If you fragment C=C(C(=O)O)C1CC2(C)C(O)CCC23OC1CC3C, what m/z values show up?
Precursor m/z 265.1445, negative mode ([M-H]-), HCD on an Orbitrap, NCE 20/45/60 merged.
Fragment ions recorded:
41.003 (5), 43.019 (9), 147.118 (3), 151.113 (3), 185.133 (2), 203.143 (5), 221.154 (2), 265.143 (100)
